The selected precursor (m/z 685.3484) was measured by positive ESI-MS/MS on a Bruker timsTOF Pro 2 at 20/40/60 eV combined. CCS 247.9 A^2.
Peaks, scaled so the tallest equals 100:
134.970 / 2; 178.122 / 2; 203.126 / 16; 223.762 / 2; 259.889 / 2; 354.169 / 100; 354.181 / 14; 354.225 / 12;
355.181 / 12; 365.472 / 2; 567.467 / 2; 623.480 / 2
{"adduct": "[2M+Na]+", "formula": "C17H22FN5O", "name": "1-[(2-fluorophenyl)methyl]-3-(2-{5H,6H,7H,8H,9H-[1,2,4]triazolo[4,3-a]azepin-3-yl}ethyl)urea", "smiles": "c1cccc(F)c1CNC(=O)NCCc1nnc2n1CCCCC2"}
